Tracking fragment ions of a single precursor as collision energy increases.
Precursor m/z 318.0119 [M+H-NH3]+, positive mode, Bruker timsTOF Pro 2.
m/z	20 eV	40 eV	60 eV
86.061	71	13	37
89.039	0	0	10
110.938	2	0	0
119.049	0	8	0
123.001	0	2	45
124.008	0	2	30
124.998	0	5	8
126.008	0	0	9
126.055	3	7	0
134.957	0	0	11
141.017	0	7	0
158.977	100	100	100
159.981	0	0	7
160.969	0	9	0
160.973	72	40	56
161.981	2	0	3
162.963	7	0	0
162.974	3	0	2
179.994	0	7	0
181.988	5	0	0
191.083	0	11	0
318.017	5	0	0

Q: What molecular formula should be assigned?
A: C13H16Cl2N2O2S
Q: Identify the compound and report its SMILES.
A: NC(=O)CCCNC(=O)CSCc1ccc(Cl)cc1Cl
